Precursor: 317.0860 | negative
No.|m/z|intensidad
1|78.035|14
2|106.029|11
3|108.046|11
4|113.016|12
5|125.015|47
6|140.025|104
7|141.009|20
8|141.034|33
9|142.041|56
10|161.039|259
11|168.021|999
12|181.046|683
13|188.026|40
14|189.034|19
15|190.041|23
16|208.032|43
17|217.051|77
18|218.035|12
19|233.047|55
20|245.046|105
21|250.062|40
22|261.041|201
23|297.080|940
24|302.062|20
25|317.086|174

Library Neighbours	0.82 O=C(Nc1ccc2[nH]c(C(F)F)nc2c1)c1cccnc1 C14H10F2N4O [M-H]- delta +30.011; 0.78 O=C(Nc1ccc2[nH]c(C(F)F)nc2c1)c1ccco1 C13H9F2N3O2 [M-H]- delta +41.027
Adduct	[M-H]-
Formula	C15H12F2N4O2
Smiles	O(C)c1ncccc1C(=O)Nc1ccc2[nH]c(C(F)F)nc2c1
Instrument	Bruker timsTOF Pro 2
Collision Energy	40 eV
Ccs	170.0
